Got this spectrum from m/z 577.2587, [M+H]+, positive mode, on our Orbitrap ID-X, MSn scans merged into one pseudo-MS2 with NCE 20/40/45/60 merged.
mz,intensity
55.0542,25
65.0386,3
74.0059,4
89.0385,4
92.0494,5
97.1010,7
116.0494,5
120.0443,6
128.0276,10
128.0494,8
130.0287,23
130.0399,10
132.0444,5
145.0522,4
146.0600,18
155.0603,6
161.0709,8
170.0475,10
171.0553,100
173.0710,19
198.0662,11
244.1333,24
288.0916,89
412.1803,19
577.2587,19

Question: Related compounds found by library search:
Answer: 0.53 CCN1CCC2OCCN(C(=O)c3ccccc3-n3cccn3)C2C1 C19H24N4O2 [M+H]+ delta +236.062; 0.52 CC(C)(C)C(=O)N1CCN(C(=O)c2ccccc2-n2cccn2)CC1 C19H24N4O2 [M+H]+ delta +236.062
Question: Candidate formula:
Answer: C30H36N6O4S
Question: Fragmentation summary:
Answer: 288.0916 C13H14N5OS+; 244.1333 C15H18NO2+; 171.0553 C10H7N2O+; 130.0287 C8H4NO+; 55.0542 C4H7+
Question: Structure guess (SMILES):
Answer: CCOC(=O)c1cccc(NC(=O)CCCCCCCSc2nnc(Cc3nn(C)c(=O)c4ccccc34)n2C)c1
Question: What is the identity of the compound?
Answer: IL-15-IN-1
